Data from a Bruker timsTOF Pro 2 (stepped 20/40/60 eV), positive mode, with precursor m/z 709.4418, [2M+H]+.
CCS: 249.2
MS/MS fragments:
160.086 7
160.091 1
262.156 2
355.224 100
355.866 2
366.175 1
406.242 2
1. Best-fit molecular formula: C19H26N6O
2. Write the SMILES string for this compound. C1(c2ccnn2C)C(CNc2nc3ccccc3n2C)OCCN1CC
